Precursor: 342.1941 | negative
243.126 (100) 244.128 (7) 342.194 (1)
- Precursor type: [M-H]-
- Formula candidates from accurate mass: C18H25N5O2 (+1.6 ppm), C12H27F2N5O4 (-5.1 ppm), C13H25F4N5O (+5.4 ppm), C13H31FN3O4P (-6.5 ppm), C15H26F5N3 (-9.7 ppm); 29 CHNOPSFCl formulas within 10 ppm
- Provide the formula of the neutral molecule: C18H25N5O2
- What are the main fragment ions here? 243.126 C13H15N4O-
- Contained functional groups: amide, urea, benzene ring, piperidine, pyrazole
- Predicted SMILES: CC(C)CNC(=O)N1CCCC(C(=O)Nc2ccc3c[nH]nc3c2)C1
- Which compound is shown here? N3-(2H-indazol-6-yl)-N1-(2-methylpropyl)piperidine-1,3-dicarboxamide
- Which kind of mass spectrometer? Bruker timsTOF Pro 2
- Which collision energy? 20 eV
- CCS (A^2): 184.5
